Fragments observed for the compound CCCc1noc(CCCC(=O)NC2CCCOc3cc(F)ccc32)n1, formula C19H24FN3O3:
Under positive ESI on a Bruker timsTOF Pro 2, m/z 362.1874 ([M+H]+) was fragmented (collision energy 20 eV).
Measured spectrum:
High (over 30%) | 165.0721
Mid (5 to 30%) | 181.0982 198.1250
Low (up to 5%) | 362.1887
